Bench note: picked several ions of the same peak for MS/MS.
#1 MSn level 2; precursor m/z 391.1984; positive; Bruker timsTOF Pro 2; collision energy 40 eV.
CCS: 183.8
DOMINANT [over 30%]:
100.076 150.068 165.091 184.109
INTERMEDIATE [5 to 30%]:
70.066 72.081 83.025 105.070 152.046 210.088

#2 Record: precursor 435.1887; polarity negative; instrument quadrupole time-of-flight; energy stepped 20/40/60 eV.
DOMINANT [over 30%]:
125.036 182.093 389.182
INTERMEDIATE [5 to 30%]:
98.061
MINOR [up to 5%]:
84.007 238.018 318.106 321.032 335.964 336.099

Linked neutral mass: 390.1911 from 391.1984 as [M+H]+, 390.1905 from 435.1887 as [M+HCOO]-
formula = C19H26N4O5
fragments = from the [M+H]+ precursor, 184.109 C8H14N3O2+; 165.091 C10H13O2+; 150.068 C7H8N3O+; 100.076 C5H10NO+; 83.025 C3H3N2O+
smiles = COc1ccc(OC)c(CCNC(=O)N2CC(C)OC(c3nc(C)no3)C2)c1
